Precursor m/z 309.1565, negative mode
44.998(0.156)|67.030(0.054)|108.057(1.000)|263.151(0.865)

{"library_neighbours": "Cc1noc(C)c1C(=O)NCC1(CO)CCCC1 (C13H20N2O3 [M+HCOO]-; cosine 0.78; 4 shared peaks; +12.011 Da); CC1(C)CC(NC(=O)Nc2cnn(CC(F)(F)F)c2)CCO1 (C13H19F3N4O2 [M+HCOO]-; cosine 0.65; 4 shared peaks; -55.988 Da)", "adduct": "[M+HCOO]-", "formula": "C13H20N4O2", "neutral_losses": "CH2O2 (formic acid from the adduct) to 263.151", "rdbe": "6", "smiles": "N(C(=O)Nc1ccnc(C)n1)C(C)C1CCOCC1", "instrument": "Orbitrap ID-X", "collision_energy": "NCE 15/20/60 merged"}
